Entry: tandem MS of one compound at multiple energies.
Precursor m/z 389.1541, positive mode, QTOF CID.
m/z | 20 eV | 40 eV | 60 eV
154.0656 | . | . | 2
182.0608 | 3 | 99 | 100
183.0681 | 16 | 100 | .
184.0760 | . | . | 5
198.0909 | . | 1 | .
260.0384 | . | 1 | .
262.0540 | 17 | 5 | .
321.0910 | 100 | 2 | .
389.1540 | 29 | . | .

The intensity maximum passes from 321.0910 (C15H17N2O4S+) at low energy to 182.0608 (C12H8NO+) at high energy.
{"adduct": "[M+H]+", "fragments": "321.0910 C15H17N2O4S+; 262.0540 C13H12NO3S+; 182.0608 C12H8NO+", "formula": "C20H24N2O4S", "smiles": "CS(=O)(=O)c1cccc(Oc2ncccc2CNC2COC3(CCC3)C2)c1"}
